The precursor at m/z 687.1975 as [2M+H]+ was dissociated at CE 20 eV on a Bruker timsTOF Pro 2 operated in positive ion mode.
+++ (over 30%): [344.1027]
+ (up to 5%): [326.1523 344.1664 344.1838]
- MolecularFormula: C15H13F4N3O2
